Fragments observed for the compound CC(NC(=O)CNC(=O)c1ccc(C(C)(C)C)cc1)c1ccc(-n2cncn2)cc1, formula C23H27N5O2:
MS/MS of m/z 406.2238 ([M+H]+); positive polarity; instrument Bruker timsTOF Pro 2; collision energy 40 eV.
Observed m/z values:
strong (>30%): 161.097 [C11H13O+] 172.088 [C10H10N3+]
medium (5-30%): 118.065 [C8H8N+] 145.076 [C9H9N2+] 189.114 [C10H13N4+]
weak (<5%): 91.054 [C7H7+] 146.074 157.064 [C11H9O+] 218.119 [C13H16NO2+]
CCS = 210.9
